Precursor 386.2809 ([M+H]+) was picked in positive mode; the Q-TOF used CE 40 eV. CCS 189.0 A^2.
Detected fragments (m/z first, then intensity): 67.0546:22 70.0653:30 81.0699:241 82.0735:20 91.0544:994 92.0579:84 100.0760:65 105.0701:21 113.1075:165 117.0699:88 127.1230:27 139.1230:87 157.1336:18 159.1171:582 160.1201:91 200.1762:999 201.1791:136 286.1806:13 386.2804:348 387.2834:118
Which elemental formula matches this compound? C23H35N3O2
Give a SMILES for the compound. CN1CCN(CC2CN(C(=O)C3CCCCC3c3ccccc3)CCO2)CC1
